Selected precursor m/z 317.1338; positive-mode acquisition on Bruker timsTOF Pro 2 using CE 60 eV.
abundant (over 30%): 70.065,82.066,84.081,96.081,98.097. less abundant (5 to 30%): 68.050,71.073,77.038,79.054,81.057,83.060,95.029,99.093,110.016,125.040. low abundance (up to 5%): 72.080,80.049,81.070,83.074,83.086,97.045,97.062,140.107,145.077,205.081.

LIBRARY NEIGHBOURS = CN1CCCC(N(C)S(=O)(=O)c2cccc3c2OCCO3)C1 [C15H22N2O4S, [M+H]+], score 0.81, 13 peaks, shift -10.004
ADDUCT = [M+H]+
CANDIDATE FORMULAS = C14H21FN2O3S (+2.6 ppm), C13H23ClF2O4 (+3.9 ppm), C15H14F2N6 (+5.4 ppm); 50 CHNOPSFCl formulas within 10 ppm
FORMULA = C14H21FN2O3S
SMILES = COc1cc(S(=O)(=O)N(C)C2CCCN(C)C2)ccc1F
